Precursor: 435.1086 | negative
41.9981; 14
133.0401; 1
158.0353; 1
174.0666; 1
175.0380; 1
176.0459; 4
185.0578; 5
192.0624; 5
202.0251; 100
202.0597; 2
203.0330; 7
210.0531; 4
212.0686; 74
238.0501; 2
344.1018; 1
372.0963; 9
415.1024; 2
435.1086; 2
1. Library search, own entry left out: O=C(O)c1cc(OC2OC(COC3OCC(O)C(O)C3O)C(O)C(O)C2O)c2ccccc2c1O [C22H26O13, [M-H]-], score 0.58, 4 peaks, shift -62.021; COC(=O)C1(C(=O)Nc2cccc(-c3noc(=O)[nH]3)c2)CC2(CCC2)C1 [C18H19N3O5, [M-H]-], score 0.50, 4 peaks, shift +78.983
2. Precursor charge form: [M-H]-
3. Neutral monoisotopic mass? 436.1159
4. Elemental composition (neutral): C20H16F4N4O3
5. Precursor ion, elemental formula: C20H15F4N4O3-
6. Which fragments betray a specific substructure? 41.9981 = cyanate
7. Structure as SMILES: c1ccc(C(F)(F)F)cc1C1(F)CCN(C(=O)c2cc(C)c3c(=O)[nH]c(=O)[nH]c3n2)C1
8. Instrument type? Orbitrap ID-X
9. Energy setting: NCE 45%
